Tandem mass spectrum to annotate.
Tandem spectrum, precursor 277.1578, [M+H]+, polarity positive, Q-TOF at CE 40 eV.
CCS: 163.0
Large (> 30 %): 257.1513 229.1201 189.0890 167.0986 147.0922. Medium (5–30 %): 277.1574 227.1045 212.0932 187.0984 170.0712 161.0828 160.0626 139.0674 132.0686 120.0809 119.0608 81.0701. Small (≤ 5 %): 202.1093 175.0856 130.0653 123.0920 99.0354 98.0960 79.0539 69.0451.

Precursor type [M+H]+; M(neutral) = 277.1578 - 1.0073 = 276.1505 Da.
Entry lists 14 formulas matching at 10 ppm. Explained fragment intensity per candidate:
C15H20F4 +1.5 ppm, 53%
C10H18F2N6O -1.8 ppm, 48%
C13H17FN6 +2.4 ppm, 94%
Checked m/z 161.0828 again - fits C8H9N4+ under C13H17FN6, nothing fits under C15H20F4.
Final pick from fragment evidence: C13H17FN6, at +2.4 ppm, RDBE 8.
Peak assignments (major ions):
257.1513 C13H17N6+, loss of hydrogen fluoride (FH)
229.1201 C11H13N6+, loss of C2H5F
227.1045 C11H11N6+, loss of C2H7F
212.0932 C11H10N5+, loss of C2H8FN
189.0890 C8H9N6+, loss of C5H9F
187.0984 C10H11N4+, loss of C3H7FN2
170.0712 C10H8N3+, loss of C3H10FN3
161.0828 C8H9N4+, loss of C5H9FN2
81.0701 C6H9+, loss of C7H9FN6
Product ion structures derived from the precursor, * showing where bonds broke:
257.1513 *C1(C)CCCN(c2cc(-n3cccn3)nc(N)n2)C1
229.1201 *CCCN(C*)c1cc(-n2cccn2)nc(N)n1
227.1045 *CCCN(C*)c1cc(-n2cccn2)nc(N)n1
187.0984 *c1cc(N2CCCC(*)(C)C2)nc(N)n1
Final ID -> CC1(F)CCCN(c2cc(-n3cccn3)nc(N)n2)C1 | C13H17FN6
